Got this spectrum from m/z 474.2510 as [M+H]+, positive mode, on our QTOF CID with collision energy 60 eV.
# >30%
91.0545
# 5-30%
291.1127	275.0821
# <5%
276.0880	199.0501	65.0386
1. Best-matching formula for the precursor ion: C27H32N5O3+
2. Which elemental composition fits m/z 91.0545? C7H7+
3. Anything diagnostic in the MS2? 91.0545 = benzyl/tropylium
4. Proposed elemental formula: C27H31N5O3
5. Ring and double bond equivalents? 15
6. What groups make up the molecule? amide; methoxy; tertiary amine; benzene ring; piperazine; pyrazole
7. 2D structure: COc1ccccc1-c1nn(Cc2ccccc2)cc1C(=O)N1CCN(CC(=O)NC2CC2)CC1
